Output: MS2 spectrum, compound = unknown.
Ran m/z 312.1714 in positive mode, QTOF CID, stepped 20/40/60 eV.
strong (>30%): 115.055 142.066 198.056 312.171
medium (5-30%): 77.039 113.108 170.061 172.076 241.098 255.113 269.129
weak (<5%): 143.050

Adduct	[M+H]+
Neutral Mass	311.1634
Precursor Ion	C18H22N3O2+
Fragments	269.129 C16H17N2O2+, 255.113 C15H15N2O2+, 241.098 C14H13N2O2+, 198.056 C12H8NO2+, 172.076 C11H10NO+, 170.061 C11H8NO+, 142.066 C10H8N+, 77.039 C6H5+
Diagnostic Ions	77.039 = phenyl
Formula	C18H21N3O2
Rdbe	10
Groups	amide, tertiary amine, benzene ring, pyridine, piperazine
Smiles	CC1CN(C)CCN1C(=O)c1ccnc(Oc2ccccc2)c1
